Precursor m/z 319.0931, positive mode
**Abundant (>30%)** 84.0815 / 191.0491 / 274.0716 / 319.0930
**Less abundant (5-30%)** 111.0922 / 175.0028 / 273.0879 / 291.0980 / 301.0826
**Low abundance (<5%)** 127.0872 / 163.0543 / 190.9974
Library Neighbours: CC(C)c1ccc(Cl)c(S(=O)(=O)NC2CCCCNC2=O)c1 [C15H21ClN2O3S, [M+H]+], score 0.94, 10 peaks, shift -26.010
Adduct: [M+H]+
Candidate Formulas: C11H11ClN10 (+0.5 ppm), C16H18N2OS2 (-0.7 ppm), C13H16F2N2O3S (+2.7 ppm); 72 CHNOPSFCl formulas within 10 ppm
Formula: C13H16F2N2O3S
Fragments: 274.0716 C12H14F2NO2S+; 191.0491 C6H11N2O3S+; 84.0815 C5H10N+
Neutral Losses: CH3NO (formamide (or NH3 + CO)) to 274.0716
Groups: lactam, sulfonamide, benzene ring, aryl fluoride
Smiles: Cc1cc(F)c(S(=O)(=O)NC2CCCCNC2=O)cc1F
Name: 2,5-difluoro-4-methyl-N-(2-oxoazepan-3-yl)benzene-1-sulfonamide
Instrument: Bruker timsTOF Pro 2
Collision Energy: 20 eV
Ccs: 168.2
